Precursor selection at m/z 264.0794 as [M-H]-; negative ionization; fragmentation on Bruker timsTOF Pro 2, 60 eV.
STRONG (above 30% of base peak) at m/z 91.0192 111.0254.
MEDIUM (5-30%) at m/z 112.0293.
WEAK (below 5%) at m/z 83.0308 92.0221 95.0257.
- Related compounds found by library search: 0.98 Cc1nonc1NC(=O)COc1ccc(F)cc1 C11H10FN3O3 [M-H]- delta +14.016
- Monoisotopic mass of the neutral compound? 265.0863
- Write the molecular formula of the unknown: C12H12FN3O3
- Assign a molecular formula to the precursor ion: C12H11FN3O3-
- Annotate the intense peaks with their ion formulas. 111.0254 C6H4FO-; 91.0192 C6H3O-
- SMILES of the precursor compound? C(C)(Oc1ccc(F)cc1)C(=O)Nc1nonc1C
